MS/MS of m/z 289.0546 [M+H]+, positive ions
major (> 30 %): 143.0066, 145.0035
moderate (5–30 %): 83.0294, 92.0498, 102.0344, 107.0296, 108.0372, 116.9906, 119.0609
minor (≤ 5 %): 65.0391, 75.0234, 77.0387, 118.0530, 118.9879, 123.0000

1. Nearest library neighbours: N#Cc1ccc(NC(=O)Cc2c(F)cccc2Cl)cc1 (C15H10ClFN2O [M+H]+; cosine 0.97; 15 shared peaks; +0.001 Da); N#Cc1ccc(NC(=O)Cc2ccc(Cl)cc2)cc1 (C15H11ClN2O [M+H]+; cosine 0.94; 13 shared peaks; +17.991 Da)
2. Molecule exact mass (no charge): 288.0466
3. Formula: C15H10ClFN2O
4. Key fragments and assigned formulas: 143.0066 C7H5ClF+, 108.0372 C7H5F+, 107.0296 C7H4F+, 102.0344 C7H4N+, 92.0498 C6H6N+
5. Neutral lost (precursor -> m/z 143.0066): C8H6N2O
6. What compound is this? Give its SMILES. N#Cc1cccc(NC(=O)Cc2c(F)cccc2Cl)c1
7. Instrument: Bruker timsTOF Pro 2
8. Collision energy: 60 eV
9. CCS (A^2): 166.1
